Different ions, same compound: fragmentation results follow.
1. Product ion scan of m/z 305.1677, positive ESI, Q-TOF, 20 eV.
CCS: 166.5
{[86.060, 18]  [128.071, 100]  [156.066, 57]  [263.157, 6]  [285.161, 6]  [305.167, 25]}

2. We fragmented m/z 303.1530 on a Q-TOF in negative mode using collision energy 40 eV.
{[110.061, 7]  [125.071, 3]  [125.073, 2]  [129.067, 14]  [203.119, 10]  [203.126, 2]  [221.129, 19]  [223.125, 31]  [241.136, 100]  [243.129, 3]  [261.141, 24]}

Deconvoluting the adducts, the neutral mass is 304.1604 from 305.1677 as [M+H]+, 304.1603 from 303.1530 as [M-H]-.
Q: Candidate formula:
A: C14H22F2N2O3
Q: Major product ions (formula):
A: from the [M-H]- precursor, 261.141 C12H19F2N2O2-; 241.136 C12H18FN2O2-; 223.125 C12H16FN2O-; 221.129 C12H17N2O2-; 129.067 C5H9N2O2-
Q: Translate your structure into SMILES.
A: CC(=O)N1CC(O)CC1C(=O)NCC1CCC(F)(F)CC1
